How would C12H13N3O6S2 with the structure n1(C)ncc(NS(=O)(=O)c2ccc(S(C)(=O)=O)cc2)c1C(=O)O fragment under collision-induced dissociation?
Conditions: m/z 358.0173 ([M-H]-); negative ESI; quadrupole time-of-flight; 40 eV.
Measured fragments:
strong (>30%): 235.042 187.075 171.080
medium (5-30%): 171.012 155.017 [C7H7O2S-] 250.066 218.979 [C7H7O4S2-] 165.996 207.023 193.008 314.027 [C11H12N3O4S2-] 223.054
